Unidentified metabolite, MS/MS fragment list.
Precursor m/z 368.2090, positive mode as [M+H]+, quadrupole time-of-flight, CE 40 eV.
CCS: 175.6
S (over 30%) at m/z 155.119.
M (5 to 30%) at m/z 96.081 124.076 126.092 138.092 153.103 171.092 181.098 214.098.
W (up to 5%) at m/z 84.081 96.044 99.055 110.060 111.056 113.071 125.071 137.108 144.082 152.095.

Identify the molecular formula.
C20H25N5O2
Which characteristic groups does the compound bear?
lactam, urea, benzene ring, piperidine, pyrazole
Which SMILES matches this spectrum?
CN1CC2C(CCCN2C(=O)NCCc2ccc(-n3cccn3)cc2)C1=O
